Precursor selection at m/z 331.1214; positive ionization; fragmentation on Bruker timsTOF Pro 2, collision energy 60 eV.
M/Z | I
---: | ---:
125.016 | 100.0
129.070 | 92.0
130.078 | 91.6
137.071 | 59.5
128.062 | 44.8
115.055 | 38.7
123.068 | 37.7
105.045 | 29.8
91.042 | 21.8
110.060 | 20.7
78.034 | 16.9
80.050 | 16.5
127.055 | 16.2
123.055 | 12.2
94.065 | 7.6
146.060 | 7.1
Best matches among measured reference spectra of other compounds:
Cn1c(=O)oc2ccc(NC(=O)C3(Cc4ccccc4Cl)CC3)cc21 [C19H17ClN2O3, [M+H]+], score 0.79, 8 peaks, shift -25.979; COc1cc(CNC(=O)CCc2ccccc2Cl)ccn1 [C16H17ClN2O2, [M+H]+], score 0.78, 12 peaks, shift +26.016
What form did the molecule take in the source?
[M+H]+
Exact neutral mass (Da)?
330.1135
What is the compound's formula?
C18H19ClN2O2
Fragment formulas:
137.071 C7H9N2O+, 130.078 C10H10+, 129.070 C10H9+, 128.062 C10H8+, 125.016 C7H6Cl+, 115.055 C9H7+, 105.045 C6H5N2+, 91.042 C6H5N+
Structural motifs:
amide, methoxy, benzene ring, pyridine, aryl chloride
Please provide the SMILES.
COc1cc(CNC(=O)C2(Cc3ccccc3Cl)CC2)ccn1
